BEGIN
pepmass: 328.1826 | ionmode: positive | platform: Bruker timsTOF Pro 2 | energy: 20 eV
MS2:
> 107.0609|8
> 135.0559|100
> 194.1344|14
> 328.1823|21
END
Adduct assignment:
[M+H]+
Chemical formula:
C19H22FN3O
Which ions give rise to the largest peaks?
194.1344 C12H17FN+, 135.0559 C7H7N2O+, 107.0609 C6H7N2+
What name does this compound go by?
1-[4-(4-fluorophenyl)azepan-1-yl]-3-(pyrimidin-4-yl)propan-1-one
Resolved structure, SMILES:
O=C(CCc1ccncn1)N1CCCC(c2ccc(F)cc2)CC1
